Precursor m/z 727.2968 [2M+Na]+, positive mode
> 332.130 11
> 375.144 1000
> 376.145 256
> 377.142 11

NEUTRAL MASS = 352.1535
FORMULA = C19H20N4O3
PRECURSOR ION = C38H40N8NaO6+
INSTRUMENT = Bruker timsTOF Pro 2
COLLISION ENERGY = 60 eV
CCS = 273.9
